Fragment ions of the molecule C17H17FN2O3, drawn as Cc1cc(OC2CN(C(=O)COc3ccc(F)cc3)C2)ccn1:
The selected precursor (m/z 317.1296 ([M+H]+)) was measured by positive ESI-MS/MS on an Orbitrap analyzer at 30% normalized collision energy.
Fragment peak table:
42.0339 10
56.0495 23
110.0599 100
125.0396 47
164.0505 14
234.0924 33
262.0872 9
317.1293 23
